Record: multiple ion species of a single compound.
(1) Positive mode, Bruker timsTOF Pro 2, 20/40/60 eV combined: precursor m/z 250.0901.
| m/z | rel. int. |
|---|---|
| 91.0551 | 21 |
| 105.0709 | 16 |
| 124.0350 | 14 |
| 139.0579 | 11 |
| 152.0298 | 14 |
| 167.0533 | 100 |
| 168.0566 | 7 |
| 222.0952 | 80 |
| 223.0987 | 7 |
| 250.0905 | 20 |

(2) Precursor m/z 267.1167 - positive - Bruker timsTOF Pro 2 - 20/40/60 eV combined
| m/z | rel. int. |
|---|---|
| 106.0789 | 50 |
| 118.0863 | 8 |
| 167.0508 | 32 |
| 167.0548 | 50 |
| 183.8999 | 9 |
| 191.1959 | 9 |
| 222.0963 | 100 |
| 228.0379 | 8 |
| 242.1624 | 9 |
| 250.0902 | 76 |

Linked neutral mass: 266.1094 from 250.0901 as [M+H-NH3]+, 266.1094 from 267.1167 as [M+H]+
Q: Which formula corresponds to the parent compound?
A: C13H18N2O2S
Q: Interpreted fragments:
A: from the [M+H]+ precursor, 250.0902 C13H16NO2S+, 222.0963 C12H16NOS+, 167.0548 C9H11OS+
Q: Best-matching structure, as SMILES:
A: CC(C)(C)c1ccc(C(=O)NC2(C(N)=O)CC2)s1
